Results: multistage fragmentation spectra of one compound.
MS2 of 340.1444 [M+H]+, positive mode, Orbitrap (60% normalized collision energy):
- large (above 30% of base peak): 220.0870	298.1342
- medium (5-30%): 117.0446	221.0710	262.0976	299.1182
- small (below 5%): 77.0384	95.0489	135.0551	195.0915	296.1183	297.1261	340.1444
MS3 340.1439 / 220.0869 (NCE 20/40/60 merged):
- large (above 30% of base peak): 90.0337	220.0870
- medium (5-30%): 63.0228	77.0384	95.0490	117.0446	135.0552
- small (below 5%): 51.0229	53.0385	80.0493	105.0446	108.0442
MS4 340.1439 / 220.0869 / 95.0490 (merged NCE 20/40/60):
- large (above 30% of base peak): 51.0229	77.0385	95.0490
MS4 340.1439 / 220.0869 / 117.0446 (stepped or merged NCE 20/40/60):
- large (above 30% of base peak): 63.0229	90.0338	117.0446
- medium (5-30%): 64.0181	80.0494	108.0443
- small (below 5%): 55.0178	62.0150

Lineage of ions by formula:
C22H18N3O+, minus C8H8O gives C14H10N3+
Question: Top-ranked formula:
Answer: C22H17N3O
Question: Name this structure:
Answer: N-(2,3-diphenyl-6-quinoxalinyl)acetamide
Question: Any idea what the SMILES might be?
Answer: CC(=O)Nc1ccc2nc(-c3ccccc3)c(-c3ccccc3)nc2c1
